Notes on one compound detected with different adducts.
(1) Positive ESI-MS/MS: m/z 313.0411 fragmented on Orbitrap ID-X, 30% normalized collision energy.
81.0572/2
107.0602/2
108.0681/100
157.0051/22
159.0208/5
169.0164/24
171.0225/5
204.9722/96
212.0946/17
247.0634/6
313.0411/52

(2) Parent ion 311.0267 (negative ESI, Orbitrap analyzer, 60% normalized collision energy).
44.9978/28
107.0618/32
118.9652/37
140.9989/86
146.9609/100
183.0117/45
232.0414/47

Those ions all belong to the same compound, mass 312.0338 from 313.0411 as [M+H]+; 312.0340 from 311.0267 as [M-H]-.
{"formula": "C13H13ClN2O3S", "fragments": "from the [M+H]+ precursor, 204.9722 C7H6ClO3S+, 171.0225 C6H7N2O2S+, 108.0681 C6H8N2+", "smiles": "COc1cc(S(=O)(=O)Nc2cccc(C)n2)ccc1Cl", "name": "4-chloro-3-methoxy-N-(6-methyl-2-pyridinyl)benzenesulfonamide"}
